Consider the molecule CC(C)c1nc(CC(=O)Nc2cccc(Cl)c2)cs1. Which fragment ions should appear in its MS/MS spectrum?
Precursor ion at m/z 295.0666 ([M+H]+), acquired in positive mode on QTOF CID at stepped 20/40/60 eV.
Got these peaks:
S, >30%: m/z 140.0535 [C7H10NS+]
M, 5-30%: m/z 295.0672 [C14H16ClN2OS+] 168.0481 [C8H10NOS+] 70.9951
W, <5%: m/z 277.0562 [C14H14ClN2S+]
